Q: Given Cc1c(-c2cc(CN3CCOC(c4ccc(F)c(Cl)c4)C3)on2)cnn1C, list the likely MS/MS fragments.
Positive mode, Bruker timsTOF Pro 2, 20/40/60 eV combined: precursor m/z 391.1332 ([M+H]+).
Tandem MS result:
strong (>30%): 228.060 [C11H12ClFNO+] 391.133 [C19H21ClFN4O2+]
medium (5-30%): 143.007 [C7H5ClF+] 148.057 [C9H7FN+] 157.022 [C8H7ClF+] 176.083 198.049 [C10H10ClFN+] 219.125
